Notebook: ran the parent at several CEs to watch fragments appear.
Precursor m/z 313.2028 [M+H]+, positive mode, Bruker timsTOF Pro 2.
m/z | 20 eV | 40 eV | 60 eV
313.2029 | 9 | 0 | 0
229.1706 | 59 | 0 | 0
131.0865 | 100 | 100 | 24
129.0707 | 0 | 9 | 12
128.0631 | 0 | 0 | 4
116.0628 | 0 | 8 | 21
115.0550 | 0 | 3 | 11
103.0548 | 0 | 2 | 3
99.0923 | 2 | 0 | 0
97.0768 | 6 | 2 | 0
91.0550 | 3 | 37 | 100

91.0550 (C7H7+) becomes the base peak at high energy, while 131.0865 (C10H11+) holds that role at low energy.
Question: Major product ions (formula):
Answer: 229.1706 C15H21N2+, 131.0865 C10H11+, 129.0707 C10H9+, 116.0628 C9H8+, 115.0550 C9H7+, 91.0550 C7H7+
Question: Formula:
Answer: C18H24N4O
Question: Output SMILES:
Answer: CC(=Cc1ccccc1)CN1CCN(C)C(c2nc(C)no2)C1
